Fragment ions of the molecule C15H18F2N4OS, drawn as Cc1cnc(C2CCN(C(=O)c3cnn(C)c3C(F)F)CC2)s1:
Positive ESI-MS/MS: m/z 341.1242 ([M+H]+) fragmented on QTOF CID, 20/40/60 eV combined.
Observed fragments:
m/e | Int. | label
----- | ----- | -----
109.040 | 3 | C5H5N2O+
119.024 | 3 | C6H3N2O+
123.056 | 5 | C6H7N2O+
131.042 | 2 | C5H5F2N2+
139.032 | 4 | 
141.046 | 12 | C6H6FN2O+
159.037 | 100 | C6H5F2N2O+
166.069 | 3 | C9H12NS+
202.098 | 5 | C11H12N3O+
321.119 | 61 | C15H18FN4OS+
341.125 | 14 | C15H19F2N4OS+
